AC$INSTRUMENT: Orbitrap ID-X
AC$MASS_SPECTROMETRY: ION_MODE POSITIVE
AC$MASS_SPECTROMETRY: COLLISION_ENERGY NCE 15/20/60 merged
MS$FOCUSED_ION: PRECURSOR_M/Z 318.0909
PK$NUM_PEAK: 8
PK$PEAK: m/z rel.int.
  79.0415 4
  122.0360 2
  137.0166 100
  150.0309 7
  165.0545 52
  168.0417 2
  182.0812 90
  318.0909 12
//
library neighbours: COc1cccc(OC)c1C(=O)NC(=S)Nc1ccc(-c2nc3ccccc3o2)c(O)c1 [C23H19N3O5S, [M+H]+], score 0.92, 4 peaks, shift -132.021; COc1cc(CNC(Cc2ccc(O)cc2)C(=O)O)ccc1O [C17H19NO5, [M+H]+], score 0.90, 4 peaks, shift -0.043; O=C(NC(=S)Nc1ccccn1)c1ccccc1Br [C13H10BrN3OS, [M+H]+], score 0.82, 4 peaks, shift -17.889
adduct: [M+H]+
neutral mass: 317.0834
candidate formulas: C15H15N3O3S (+0.7 ppm), C8H21ClN5O2PS (-1.9 ppm), C12H19ClF3NOS (+2.6 ppm), C11H19F3NO2PS (+3.2 ppm), C12H22ClF2NS2 (-4.4 ppm); 31 CHNOPSFCl formulas within 5 ppm
formula: C15H15N3O3S
fragments: 182.0812 C9H12NO3+; 165.0545 C9H9O3+; 137.0166 C6H5N2S+
groups: amide, methoxy, benzene ring, pyridine
smiles: COc1cccc(OC)c1C(=O)NC(=S)Nc1cccnc1
name: 2,6-dimethoxy-N-(pyridin-3-ylcarbamothioyl)benzamide
